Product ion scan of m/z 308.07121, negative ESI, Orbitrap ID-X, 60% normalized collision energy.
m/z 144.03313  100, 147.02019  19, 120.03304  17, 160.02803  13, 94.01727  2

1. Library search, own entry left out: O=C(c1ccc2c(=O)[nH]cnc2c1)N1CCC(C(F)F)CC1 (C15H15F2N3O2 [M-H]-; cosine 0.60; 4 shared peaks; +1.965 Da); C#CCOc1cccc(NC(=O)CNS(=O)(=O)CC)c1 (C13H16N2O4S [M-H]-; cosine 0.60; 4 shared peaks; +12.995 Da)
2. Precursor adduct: [M-H]-
3. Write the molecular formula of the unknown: C13H15N3O4S
4. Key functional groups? alcohol, sulfonamide, benzene ring, piperidine
5. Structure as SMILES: c1(S(=O)(=O)N2CCCC(O)C2)ccc2[nH]c(=O)cnc2c1
